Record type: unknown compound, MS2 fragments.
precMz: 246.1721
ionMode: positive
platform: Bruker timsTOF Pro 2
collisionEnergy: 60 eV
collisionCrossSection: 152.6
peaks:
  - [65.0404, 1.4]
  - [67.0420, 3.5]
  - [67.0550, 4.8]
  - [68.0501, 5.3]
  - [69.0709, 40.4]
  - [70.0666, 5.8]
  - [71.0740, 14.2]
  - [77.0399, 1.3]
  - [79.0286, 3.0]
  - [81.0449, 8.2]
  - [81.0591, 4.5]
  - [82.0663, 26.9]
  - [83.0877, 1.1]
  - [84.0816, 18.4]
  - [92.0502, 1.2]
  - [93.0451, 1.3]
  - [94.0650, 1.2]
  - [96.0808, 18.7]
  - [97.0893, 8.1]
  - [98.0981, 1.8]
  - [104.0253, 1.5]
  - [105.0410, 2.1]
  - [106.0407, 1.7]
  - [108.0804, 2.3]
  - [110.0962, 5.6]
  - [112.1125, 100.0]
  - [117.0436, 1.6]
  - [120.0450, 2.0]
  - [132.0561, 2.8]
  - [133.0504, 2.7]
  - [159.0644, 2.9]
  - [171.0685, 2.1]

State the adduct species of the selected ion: [M+H]+. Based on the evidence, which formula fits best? C13H19N5. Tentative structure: CC1CC(N(C)c2nccc(C#N)n2)CCN1C.
